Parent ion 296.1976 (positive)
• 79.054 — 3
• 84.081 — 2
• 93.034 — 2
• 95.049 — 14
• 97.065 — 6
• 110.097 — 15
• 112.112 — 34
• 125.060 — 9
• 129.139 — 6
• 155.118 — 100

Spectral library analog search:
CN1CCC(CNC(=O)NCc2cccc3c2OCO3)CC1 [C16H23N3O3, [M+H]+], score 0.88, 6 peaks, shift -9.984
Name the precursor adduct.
[M+H]+
Assigned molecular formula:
C15H25N3O3
Best-matching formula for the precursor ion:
C15H26N3O3+
Major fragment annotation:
155.118 C8H15N2O+; 112.112 C7H14N+; 110.097 C7H12N+
Can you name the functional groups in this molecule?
methoxy; tertiary amine; urea; piperidine; furan
Annotation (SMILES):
COCC(NC(=O)NCC1CCCN(C)C1)c1ccco1
Instrument:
Bruker timsTOF Pro 2
CE:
40 eV
Collision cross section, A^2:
170.3
